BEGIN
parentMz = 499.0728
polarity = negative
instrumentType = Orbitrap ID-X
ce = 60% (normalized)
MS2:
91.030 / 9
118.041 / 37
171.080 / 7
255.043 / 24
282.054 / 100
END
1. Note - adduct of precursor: [M+Cl]-
2. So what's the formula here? C22H18Cl2N8
3. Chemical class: Pyrimidines and pyrimidine derivatives
4. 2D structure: Cc1cnc(-c2cnc(NCCNc3ccc(C#N)cn3)nc2-c2ccc(Cl)cc2Cl)[nH]1
